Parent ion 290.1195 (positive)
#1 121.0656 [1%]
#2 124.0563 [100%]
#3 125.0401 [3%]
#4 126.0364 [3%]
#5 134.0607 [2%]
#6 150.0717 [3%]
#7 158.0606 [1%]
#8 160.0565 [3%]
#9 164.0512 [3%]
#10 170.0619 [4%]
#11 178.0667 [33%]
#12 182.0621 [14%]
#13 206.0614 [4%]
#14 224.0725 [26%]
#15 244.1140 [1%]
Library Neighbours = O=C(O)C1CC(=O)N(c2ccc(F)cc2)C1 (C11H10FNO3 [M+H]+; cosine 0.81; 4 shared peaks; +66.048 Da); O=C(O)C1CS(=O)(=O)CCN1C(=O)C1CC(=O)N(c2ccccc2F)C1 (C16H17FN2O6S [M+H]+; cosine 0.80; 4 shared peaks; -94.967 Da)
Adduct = [M+H]+
Neutral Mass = 289.1114
Formula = C16H16FNO3
Smiles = O=C(O)Cc1ccc(NC(=O)C2CC3C=CC2C3)cc1F
Name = 2-(4-{bicyclo[2.2.1]hept-5-ene-2-amido}-2-fluorophenyl)acetic acid
Instrument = Bruker timsTOF Pro 2
Collision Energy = 40 eV
Ccs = 171.4
